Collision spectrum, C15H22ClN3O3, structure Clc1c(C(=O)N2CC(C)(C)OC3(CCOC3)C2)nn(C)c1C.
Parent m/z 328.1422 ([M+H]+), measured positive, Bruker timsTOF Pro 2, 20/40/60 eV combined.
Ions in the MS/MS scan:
strong (>30%): 157.0170 328.1429
medium (5-30%): 83.0500 310.1327
weak (<5%): 87.9958 154.1232 228.0907 256.0853
